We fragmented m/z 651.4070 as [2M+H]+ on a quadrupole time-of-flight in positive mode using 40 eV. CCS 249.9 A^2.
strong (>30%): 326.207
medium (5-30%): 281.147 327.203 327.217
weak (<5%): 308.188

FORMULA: C16H27N3O4
SMILES: CN(C)CCN(CC(=O)O)C(=O)C1CC(=O)N(C2CCCC2)C1
